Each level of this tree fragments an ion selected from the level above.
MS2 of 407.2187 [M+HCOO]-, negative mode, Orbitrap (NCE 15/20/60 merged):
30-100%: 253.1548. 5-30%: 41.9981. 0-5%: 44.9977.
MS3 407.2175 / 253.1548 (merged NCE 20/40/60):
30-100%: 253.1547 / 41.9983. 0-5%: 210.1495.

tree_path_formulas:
C21H31N2O6-, minus C8H10O3 gives C13H21N2O3-
So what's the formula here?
C20H30N2O4
How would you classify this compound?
Benzenoids / Benzene and substituted derivatives
Inferred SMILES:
CCCCC(C=O)NC(=O)C(CC(C)C)NC(=O)OCc1ccccc1
What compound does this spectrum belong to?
calpeptin
